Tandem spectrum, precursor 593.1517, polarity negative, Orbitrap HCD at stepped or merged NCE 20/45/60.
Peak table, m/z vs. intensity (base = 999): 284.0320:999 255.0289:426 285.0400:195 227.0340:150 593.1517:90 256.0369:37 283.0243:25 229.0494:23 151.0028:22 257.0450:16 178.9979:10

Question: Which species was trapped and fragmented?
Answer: [M-H]-
Question: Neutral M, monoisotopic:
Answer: 594.1585
Question: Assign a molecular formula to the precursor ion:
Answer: C27H29O15-
Question: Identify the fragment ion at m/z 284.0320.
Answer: C15H8O6-
Question: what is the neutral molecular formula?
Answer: C27H30O15
Question: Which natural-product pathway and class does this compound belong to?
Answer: Shikimates and Phenylpropanoids; Flavonoids
Question: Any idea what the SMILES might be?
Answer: c1cc(-c2oc3cc(O)cc(O)c3c(=O)c2OC2OC(C)C(O)C(O)C2OC2OC(CO)C(O)C(O)C2O)ccc1O
Question: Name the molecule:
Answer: Kaempferol-3-O-glucosyl(1-2)rhamnoside
